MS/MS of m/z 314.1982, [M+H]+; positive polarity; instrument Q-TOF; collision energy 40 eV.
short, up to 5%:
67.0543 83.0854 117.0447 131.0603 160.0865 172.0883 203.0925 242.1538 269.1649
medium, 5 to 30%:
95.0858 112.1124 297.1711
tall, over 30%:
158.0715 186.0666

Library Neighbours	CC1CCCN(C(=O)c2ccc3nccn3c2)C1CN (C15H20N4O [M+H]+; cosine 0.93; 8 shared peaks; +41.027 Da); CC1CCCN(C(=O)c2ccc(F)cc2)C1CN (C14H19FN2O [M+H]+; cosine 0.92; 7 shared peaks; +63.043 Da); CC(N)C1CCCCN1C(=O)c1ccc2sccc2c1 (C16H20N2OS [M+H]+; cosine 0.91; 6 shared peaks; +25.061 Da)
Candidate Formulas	C17H23N5O (+2.1 ppm), C15H28N3O2P (-3.2 ppm), C16H28ClN3O (-3.7 ppm), C14H29F2NO2S (+7.1 ppm); 17 CHNOPSFCl formulas within 10 ppm
Formula	C17H23N5O
Fragments	297.1711 C17H21N4O+; 186.0666 C10H8N3O+; 158.0715 C9H8N3+
Smiles	Cc1nnc(-c2ccc(C(=O)N3CCCC(C)C3CN)cc2)[nH]1
